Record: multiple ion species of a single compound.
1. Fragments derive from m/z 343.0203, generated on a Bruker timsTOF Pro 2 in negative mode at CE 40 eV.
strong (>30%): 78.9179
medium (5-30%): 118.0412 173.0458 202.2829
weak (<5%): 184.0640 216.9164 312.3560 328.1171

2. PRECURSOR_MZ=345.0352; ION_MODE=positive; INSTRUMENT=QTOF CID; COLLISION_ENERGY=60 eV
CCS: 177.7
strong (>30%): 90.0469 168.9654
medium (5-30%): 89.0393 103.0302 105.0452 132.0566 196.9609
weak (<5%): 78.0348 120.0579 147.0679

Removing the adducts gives 344.0276 from 343.0203 as [M-H]-, 344.0279 from 345.0352 as [M+H]+.
1. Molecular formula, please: C15H13BrN4O
2. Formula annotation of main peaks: from the [M-H]- precursor, 173.0458 C8H5N4O-; 118.0412 C6H4N3-; 78.9179 Br-
3. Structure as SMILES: Cc1ccc(Br)cc1C(=O)NCc1nc2cccnc2[nH]1
